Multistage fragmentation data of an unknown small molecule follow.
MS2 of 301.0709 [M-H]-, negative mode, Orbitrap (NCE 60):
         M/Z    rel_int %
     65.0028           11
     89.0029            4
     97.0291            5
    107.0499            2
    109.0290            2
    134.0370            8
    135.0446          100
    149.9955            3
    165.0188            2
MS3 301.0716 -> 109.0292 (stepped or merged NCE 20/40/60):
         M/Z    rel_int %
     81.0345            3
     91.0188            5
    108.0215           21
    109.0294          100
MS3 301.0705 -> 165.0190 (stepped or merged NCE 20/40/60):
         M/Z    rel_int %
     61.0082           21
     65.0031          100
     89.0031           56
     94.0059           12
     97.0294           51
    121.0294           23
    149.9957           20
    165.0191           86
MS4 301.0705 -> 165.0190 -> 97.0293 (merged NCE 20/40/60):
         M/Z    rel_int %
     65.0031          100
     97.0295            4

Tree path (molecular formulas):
C16H13O6- -(C10H8O4)-> C6H5O2-
C16H13O6- -(C8H8O2)-> C8H5O4- -(C3O2)-> C5H5O2-
Q: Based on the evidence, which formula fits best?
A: C16H14O6
Q: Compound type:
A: Phenylpropanoids and polyketides > Flavonoids > O-methylated flavonoids
Q: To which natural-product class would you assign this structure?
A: Shikimates and Phenylpropanoids / Flavonoids
Q: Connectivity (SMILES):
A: COc1cc(O)c2c(c1)OC(c1cc(O)cc(O)c1)CC2=O
Q: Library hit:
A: Blumeatin
Q: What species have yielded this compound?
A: Vitex agnus-castus, Dodonaea viscosa
